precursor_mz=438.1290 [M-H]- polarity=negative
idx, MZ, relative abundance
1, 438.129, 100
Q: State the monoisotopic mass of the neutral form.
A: 439.1366
Q: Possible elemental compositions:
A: C23H22FN3O3S (-0.7 ppm), C15H24ClF2N7O2S (-1.4 ppm), C18H17N9O5 (+2.3 ppm), C10H18F5N9O5 (+2.7 ppm), C28H19F2NO2 (-4.8 ppm); 113 CHNOPSFCl formulas within 5 ppm
Q: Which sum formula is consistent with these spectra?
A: C23H22FN3O3S
Q: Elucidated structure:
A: O=C(c1cccc(NS(=O)(=O)c2cccc(F)c2)c1)N1CCN(c2ccccc2)CC1
Q: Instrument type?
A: Orbitrap ID-X
Q: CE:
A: NCE 20
